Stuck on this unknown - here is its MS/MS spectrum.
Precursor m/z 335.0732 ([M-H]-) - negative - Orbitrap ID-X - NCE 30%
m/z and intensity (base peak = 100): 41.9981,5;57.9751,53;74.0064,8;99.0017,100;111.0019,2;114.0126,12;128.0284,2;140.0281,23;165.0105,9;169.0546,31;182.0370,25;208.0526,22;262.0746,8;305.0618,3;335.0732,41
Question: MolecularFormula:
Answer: C15H17ClN4OS
Question: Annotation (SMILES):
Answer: c1c(Cl)cccc1CCC(=O)NC1CN(c2nnc(C)s2)C1
Question: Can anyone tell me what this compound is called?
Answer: 3-(3-Chlorophenyl)-N-[1-(5-methyl-1,3,4-thiadiazol-2-yl)azetidin-3-yl]propanamide
